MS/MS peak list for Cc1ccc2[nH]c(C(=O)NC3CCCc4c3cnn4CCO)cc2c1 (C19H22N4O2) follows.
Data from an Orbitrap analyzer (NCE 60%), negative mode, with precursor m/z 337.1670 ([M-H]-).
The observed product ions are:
strong (>30%): 41.998 [CNO-] 130.066 [C9H8N-]
medium (5-30%): 173.071 [C10H9N2O-]
weak (<5%): 114.055 155.061 [C10H7N2-]
